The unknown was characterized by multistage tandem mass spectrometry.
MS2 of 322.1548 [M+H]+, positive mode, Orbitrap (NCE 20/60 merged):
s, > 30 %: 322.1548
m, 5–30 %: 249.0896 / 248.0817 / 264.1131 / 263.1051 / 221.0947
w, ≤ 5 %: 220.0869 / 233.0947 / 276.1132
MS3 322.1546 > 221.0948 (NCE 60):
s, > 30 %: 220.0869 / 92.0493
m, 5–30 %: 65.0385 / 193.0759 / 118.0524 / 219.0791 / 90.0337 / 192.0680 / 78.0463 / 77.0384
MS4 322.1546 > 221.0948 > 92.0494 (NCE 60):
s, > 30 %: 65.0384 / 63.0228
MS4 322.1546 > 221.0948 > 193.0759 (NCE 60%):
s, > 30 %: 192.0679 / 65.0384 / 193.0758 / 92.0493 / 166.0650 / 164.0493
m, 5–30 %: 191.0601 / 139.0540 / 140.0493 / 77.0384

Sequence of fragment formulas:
C19H20N3O2+ -(C5H9O2)-> C14H11N3+ -(CH2N)-> C13H9N2+
Composition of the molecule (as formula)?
C19H19N3O2
Best-matching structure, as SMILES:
COc1ccc(-c2cn3c4ccccc4nc3n2CCCO)cc1
Known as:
3-[2-(4-methoxyphenyl)-1H-imidazo[1,2-a]benzimidazol-1-yl]-1-propanol
